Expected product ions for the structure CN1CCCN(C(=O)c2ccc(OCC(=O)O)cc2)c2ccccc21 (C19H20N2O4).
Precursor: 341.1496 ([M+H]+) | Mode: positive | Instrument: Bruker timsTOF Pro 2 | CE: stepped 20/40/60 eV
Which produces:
#M/Z, INTENSITY, label
93.0341, 7, C6H5O+
121.0290, 43, C7H5O2+
179.0345, 100, C9H7O4+
341.1505, 5, C19H21N2O4+
CCS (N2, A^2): 182.7
